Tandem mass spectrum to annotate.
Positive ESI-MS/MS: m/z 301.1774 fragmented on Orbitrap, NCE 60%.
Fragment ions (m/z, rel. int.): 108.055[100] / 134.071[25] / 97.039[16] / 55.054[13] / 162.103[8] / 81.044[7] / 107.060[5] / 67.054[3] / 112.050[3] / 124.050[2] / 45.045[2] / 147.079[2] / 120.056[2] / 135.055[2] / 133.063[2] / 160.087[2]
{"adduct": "[M+H]+", "neutral_mass": "300.1699", "precursor_ion": "C15H21N6O+", "fragments": "162.103 C9H12N3+, 134.071 C7H8N3+, 108.055 C5H6N3+, 107.060 C6H7N2+, 97.039 C4H5N2O+, 81.044 C4H5N2+, 67.054 C5H7+, 55.054 C4H7+", "formula": "C15H20N6O", "rdbe": "9", "groups": "piperidine, pyrimidine", "smiles": "CCOc1cc(NC2CCN(c3cnccn3)CC2)ncn1"}
